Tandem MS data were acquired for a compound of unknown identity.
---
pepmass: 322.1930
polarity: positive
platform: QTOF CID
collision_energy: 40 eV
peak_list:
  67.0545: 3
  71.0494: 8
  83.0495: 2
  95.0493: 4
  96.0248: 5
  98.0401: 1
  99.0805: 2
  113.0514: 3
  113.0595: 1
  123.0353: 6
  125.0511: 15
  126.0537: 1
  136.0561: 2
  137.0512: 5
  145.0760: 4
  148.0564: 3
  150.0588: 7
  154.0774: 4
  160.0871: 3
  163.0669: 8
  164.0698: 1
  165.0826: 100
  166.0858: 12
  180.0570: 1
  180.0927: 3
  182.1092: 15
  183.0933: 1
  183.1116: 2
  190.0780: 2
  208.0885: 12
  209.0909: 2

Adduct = [M+H]+
Neutral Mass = 321.1853
Precursor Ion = C17H25FN3O2+
Fragments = 208.0885 C10H11FN3O+, 182.1092 C9H13FN3+, 165.0826 C9H10FN2+, 163.0669 C9H8FN2+, 150.0588 C8H7FN2+, 125.0511 C6H6FN2+, 123.0353 C6H4FN2+, 71.0494 C4H7O+
Formula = C17H24FN3O2
Rdbe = 7
Groups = amide, aniline nitrogen, pyridine, pyrrolidine, aryl fluoride
Smiles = CCOC1CC(CC(=O)NC2CCN(c3ncccc3F)C2)C1
